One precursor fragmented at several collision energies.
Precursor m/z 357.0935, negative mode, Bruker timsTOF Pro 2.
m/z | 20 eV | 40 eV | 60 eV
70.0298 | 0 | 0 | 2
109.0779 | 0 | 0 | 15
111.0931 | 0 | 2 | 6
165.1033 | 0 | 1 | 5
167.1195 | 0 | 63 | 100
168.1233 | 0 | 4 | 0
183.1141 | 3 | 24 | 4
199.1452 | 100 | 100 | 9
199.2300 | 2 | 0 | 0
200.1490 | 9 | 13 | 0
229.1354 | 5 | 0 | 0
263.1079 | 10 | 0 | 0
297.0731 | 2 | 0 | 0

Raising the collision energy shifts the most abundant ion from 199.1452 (C10H19N2O2-) to 167.1195 (C9H15N2O-).
adduct: [M-H]-
fragments: 263.1079 C10H19N2O4S-; 199.1452 C10H19N2O2-; 183.1141 C9H15N2O2-; 167.1195 C9H15N2O-
formula: C12H20F2N2O6S
smiles: COC(C)(C(=O)O)C(=O)NCC1CCN(S(=O)(=O)C(F)F)CC1
